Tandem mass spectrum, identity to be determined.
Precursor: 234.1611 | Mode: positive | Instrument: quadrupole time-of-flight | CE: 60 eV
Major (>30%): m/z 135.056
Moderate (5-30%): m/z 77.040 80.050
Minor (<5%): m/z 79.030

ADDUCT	[M+H-H2O]+
FRAGMENTS	135.056 C7H7N2O+; 80.050 C5H6N+
FORMULA	C13H21N3O2
RDBE	5
GROUPS	amide, alcohol, pyrazole
SMILES	[nH]1nc(C(=O)NCC(C)(O)C(C)C)c2c1CCC2
